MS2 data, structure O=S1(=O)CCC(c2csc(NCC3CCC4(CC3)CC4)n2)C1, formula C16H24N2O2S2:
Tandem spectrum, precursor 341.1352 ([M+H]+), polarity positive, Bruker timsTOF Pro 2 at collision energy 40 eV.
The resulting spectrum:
ProductMz: 67.055 79.055 81.071 94.066 95.073 95.086 96.081 123.117 127.033 139.034 151.038 153.049 154.056 167.064 219.026 231.026 249.143 261.143 275.158 341.136
height: 0.09 0.20 1.00 0.08 0.14 0.11 0.08 0.22 0.31 0.19 0.08 0.38 0.45 0.09 0.97 0.78 0.36 0.19 0.22 0.38
CCS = 186.4
